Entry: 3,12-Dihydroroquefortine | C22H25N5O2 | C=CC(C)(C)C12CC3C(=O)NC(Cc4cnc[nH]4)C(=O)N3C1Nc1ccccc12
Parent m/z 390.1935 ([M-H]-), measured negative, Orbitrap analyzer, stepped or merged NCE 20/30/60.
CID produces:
67.0298; 7.8 <C3H3N2-> / 109.0404; 2.6 <C5H5N2O-> /
111.0197; 23.0 <C4H3N2O2-> / 124.0275; 8.9 /
125.0353; 26.3 <C5H5N2O2-> / 137.0354; 21.9 <C6H5N2O2-> /
169.0893; 7.5 <C12H11N-> / 184.1126; 22.1 <C13H14N-> /
192.0644; 4.2 <C8H8N4O2-> / 205.0724; 100.0 <C9H9N4O2-> /
390.1922; 7.0 <C22H24N5O2->
